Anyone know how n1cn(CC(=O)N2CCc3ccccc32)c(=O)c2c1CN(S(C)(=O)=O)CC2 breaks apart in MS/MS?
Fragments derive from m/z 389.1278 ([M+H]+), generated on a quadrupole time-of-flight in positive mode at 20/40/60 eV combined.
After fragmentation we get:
intense [30-100%]: m/z 270.055	162.067 [C8H8N3O+]	190.062 [C9H8N3O2+]
moderate [5-30%]: m/z 165.103	389.129 [C18H21N4O4S+]	242.060	182.129	107.061 [C6H7N2+]	134.071 [C7H8N3+]	132.081 [C9H10N+]
faint [0-5%]: m/z 132.056 [C7H6N3+]	137.108	214.065	164.083 [C8H10N3O+]	105.045 [C6H5N2+]	80.050
